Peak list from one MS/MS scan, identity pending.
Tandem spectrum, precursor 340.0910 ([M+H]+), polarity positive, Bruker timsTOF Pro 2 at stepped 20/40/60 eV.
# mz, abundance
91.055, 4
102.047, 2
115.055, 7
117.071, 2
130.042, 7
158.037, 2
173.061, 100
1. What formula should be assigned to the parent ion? C15H13F3N3O3+
2. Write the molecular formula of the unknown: C15H12F3N3O3
3. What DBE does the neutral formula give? 10
4. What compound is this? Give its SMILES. C(C)c1ccc2occ(C(=O)NCc3noc(C(F)(F)F)n3)c2c1
